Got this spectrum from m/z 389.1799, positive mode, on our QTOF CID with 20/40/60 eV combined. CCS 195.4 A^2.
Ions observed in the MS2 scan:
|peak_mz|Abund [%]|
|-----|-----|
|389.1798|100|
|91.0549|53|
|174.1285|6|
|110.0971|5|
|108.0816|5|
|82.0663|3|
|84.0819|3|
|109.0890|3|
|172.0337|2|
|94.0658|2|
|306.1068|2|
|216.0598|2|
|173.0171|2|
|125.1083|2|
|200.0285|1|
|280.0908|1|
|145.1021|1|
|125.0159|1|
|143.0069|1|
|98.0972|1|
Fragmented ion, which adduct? [M+H]+. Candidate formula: C22H26ClFN2O. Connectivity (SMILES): OCC(NC1CCN(Cc2ccccc2)C2(CC2)C1)c1cccc(Cl)c1F.
